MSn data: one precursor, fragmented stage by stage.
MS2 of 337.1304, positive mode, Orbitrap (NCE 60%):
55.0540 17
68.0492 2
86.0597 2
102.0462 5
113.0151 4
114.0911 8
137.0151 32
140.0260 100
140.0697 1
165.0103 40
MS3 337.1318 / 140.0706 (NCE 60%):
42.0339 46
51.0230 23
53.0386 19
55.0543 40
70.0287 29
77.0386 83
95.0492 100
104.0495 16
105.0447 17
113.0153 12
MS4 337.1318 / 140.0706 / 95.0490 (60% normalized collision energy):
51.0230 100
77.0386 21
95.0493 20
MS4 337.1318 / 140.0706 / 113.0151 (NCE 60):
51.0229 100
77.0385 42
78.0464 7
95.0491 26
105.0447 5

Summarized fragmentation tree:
C17H22ClN2O3+, minus C10H12ClNO gives C7H10NO2+, minus CH3NO gives C6H7O+
ADDUCT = [M+H]+
FORMULA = C17H21ClN2O3
SMILES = C12(CC1)COCCN2C(=O)CC(NC(C)=O)c1ccc(Cl)cc1
